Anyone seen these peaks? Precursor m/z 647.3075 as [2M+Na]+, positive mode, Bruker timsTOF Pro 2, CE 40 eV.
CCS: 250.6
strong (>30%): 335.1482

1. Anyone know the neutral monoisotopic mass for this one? 312.1586
2. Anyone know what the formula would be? C17H20N4O2
